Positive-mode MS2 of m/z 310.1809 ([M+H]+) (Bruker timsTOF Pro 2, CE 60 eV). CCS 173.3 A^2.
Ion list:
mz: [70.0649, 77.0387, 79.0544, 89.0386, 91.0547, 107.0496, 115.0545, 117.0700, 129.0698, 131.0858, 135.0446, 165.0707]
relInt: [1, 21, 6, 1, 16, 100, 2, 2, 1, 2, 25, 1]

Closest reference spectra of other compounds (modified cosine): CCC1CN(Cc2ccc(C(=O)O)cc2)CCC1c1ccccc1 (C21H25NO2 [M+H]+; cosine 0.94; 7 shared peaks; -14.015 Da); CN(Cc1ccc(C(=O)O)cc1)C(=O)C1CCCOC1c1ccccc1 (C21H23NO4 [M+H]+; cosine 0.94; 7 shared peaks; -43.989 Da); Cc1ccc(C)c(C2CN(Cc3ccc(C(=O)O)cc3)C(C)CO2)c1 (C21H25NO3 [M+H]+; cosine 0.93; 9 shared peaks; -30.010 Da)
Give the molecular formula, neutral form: C20H23NO2
For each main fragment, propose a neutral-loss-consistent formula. 135.0446 C8H7O2+; 107.0496 C7H7O+; 91.0547 C7H7+; 79.0544 C6H7+; 77.0387 C6H5+
Substructure-indicative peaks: 91.0547 = benzyl/tropylium; 77.0387 = phenyl
Equivalents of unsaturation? 10
Structural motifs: carboxylic acid; tertiary amine; benzene ring; pyrrolidine
Output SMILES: O=C(O)c1ccc(CN2CCCC2CCc2ccccc2)cc1
